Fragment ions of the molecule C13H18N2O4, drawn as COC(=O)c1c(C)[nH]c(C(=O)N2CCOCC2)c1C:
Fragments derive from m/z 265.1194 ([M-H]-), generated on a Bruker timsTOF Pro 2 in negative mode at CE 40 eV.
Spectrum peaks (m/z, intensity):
92.051	16	C6H6N-
93.058	33	C6H7N-
120.045	5	C7H6NO-
122.061	8	C7H8NO-
137.048	43	C7H7NO2-
151.063	16	C8H9NO2-
152.072	100	C8H10NO2-
196.061	5
